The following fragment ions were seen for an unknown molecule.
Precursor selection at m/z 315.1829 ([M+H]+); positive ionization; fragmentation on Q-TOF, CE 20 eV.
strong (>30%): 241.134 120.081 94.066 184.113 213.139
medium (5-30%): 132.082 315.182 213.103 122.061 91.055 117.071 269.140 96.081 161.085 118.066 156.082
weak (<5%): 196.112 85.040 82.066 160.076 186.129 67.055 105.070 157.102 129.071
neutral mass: 314.1743
precursor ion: C17H23N4O2+
fragments: 132.082 C9H10N+, 120.081 C8H10N+, 94.066 C6H8N+
diagnostic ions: 91.055 = benzyl/tropylium
formula: C17H22N4O2
rdbe: 9
groups: amide, benzene ring
name: 2-(4-cyclopropyl-1H-1,2,3-triazol-1-yl)-N-(2-ethoxy-2-phenylethyl)acetamide
smiles: CCOC(CNC(=O)Cn1cc(C2CC2)nn1)c1ccccc1
